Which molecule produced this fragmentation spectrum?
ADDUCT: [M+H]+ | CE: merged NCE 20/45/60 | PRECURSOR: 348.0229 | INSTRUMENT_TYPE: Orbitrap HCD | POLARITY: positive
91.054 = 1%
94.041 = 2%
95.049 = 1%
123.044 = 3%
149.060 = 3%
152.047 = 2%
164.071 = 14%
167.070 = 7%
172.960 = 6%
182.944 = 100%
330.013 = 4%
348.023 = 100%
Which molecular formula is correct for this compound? C16H14BrNO3. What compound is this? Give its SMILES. O1CCOc2cc(NC(=O)c3ccc(Br)cc3)cc(C)c21.
